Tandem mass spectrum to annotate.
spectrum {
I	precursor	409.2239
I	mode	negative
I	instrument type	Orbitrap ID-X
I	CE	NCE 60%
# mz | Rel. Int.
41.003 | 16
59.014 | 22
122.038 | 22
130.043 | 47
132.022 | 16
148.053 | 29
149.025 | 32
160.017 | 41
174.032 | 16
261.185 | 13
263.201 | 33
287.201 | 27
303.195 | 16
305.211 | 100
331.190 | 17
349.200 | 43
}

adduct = [M-H]-
neutral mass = 410.2305
precursor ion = C22H33O7-
fragments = 287.201 C19H27O2-; 263.201 C17H27O2-; 160.017 C9H4O3-; 149.025 C8H5O3-; 148.053 C9H8O2-
diagnostic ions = 59.014 = acetate or sugar cross-ring ion
formula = C22H34O7
rdbe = 6
class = Lipids and lipid-like molecules > Fatty Acyls > Fatty alcohols
np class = Shikimates and Phenylpropanoids; Phenolic acids (C6-C1); Simple phenolic acids
groups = carboxylic acid, ester, phenol, alcohol, benzene ring, long alkyl chain
smiles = CC(=O)OC(CCCCCCCCCC(C)O)Cc1cc(O)cc(O)c1C(=O)O
name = 2-[(2R,12S)-2-acetyloxy-12-hydroxytridecyl]-4,6-dihydroxybenzoic acid
reported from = Ononis viscosa
